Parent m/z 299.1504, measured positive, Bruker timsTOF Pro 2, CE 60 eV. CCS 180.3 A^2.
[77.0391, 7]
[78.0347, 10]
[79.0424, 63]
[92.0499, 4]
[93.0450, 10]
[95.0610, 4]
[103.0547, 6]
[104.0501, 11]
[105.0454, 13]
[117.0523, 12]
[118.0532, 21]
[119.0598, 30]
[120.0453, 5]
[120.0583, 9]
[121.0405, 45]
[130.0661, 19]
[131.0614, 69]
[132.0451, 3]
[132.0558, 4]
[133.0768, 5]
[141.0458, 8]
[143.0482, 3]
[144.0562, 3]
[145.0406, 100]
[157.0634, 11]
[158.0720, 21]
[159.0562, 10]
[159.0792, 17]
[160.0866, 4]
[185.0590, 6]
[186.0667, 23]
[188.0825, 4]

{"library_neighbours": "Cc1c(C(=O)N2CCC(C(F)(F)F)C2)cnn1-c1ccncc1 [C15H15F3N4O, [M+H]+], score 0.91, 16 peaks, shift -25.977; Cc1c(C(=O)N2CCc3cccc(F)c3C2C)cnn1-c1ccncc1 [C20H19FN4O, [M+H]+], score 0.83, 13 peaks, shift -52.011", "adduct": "[M+H]+", "formula": "C16H18N4O2", "precursor_ion": "C16H19N4O2+", "smiles": "Cc1c(C(=O)N2CC(O)C3(CC3)C2)cnn1-c1ccncc1", "name": "5-[5-methyl-1-(pyridin-4-yl)-1H-pyrazole-4-carbonyl]-5-azaspiro[2.4]heptan-7-ol"}
